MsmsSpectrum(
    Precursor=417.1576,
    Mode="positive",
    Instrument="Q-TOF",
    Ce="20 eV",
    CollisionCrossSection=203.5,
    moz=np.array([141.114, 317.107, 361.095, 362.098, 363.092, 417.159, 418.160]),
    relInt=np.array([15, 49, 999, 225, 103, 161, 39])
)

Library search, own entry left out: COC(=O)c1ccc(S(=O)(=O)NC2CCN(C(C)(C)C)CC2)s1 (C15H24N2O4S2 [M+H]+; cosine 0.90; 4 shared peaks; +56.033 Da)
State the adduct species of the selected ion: [M+Na]+
Candidate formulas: C10H28ClFN8O3S (+1.6 ppm), C21H25F3N2S (-1.7 ppm), C18H26N4O4S (+2.3 ppm), C21H22F4N2O (+3.9 ppm), C18H27ClN6S (-5.7 ppm); 111 CHNOPSFCl formulas within 10 ppm
Molecular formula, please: C18H26N4O4S
Functional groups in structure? ester; thioether; pyrimidine
Structure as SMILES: Cn1c(=O)c2c(SCC(=O)OC(C)(C)C)nc(C(C)(C)C)nc2n(C)c1=O
